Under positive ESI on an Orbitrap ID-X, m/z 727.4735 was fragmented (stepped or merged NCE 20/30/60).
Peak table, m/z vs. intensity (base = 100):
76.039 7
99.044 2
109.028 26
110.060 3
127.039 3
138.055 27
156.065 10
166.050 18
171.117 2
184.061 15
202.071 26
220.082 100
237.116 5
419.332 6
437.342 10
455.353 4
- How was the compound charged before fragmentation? [M+NH4]+
- Which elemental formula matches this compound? C38H63NO11
- Which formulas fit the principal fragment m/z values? 220.082 C8H14NO6+, 138.055 C7H8NO2+, 109.028 C6H5O2+
- Assign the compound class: Triterpenoids
- Groups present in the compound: carboxylic acid, ester, amide, alcohol, steroid-type tetracycle
- What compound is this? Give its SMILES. CC(O)(CC(=O)NCC(=O)O)CC(=O)OC1C(O)CC2(C)C3=C(CCC2C1(C)C)C1(C)CCC(C(CO)CCC(O)C(C)(C)O)C1(C)C(O)C3
- Name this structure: Fasciculic acid C
- Which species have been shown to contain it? Hypholoma fasciculare
